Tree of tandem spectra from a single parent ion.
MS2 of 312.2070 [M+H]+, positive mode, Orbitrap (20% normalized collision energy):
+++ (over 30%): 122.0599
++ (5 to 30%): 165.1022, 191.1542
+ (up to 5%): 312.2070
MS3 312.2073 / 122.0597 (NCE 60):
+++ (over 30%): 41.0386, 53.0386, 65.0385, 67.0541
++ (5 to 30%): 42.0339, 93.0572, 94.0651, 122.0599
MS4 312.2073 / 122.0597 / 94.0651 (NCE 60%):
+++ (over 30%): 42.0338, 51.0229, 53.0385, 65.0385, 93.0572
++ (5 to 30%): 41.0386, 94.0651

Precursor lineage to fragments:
C19H26N3O+, minus C12H18N2 gives C7H8NO+, minus CO gives C6H8N+
Proposed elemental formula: C19H25N3O. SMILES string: CCc1ccc(C2CN(C(=O)c3cc(C)[nH]c3C)CCN2)cc1.
